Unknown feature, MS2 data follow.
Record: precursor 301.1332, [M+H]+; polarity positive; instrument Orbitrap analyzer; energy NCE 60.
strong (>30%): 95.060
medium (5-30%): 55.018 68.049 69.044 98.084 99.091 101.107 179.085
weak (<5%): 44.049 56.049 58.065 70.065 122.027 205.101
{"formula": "C12H20N4O3S", "groups": "amide; sulfonamide; pyrazole", "smiles": "CC(C(=O)N1CCCN(S(C)(=O)=O)CC1)n1cccn1"}
